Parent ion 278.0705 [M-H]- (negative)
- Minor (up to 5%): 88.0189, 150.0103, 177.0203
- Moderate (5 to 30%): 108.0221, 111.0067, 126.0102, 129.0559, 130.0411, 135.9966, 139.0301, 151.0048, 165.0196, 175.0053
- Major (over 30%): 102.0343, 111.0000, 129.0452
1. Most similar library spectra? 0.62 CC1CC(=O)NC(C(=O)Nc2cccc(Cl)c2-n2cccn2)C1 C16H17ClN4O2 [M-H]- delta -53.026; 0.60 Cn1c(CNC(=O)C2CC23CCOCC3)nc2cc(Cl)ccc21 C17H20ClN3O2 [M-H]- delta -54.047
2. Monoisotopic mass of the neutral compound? 279.0775
3. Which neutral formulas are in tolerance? C13H14ClN3O2 (+1.2 ppm), C12H14N3O3P (+1.8 ppm), C11H10F5N3 (-6.1 ppm), C8H16F3NO4S (+9.2 ppm); 32 CHNOPSFCl formulas within 10 ppm
4. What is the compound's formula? C13H14ClN3O2
5. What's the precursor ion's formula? C13H13ClN3O2-
6. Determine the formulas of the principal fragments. 175.0053 C9H4ClN2-, 139.0301 C9H3N2-, 130.0411 C7H4N3-, 111.0000 C6H4Cl-
7. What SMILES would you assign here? CC(C)(O)C(=O)Nc1cnn(-c2ccc(Cl)cc2)c1
8. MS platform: Bruker timsTOF Pro 2
9. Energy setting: 60 eV
10. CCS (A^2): 167.2
